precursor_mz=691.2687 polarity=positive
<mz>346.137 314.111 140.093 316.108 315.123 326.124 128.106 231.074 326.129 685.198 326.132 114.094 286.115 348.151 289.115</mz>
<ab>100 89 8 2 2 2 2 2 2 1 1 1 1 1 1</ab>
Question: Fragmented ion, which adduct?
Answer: [2M+H]+
Question: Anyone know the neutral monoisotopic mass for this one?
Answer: 345.1300
Question: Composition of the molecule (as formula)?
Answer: C15H18F3N3O3
Question: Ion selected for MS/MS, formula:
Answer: C30H37F6N6O6+
Question: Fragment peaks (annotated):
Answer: 346.137 C15H19F3N3O3+; 314.111 C14H15F3N3O2+
Question: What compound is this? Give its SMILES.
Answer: COCCN1CCCN(C(=O)c2ccncc2C(F)(F)F)CC1=O
Question: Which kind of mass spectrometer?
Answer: Bruker timsTOF Pro 2
Question: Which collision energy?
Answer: stepped 20/40/60 eV
Question: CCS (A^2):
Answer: 235.1
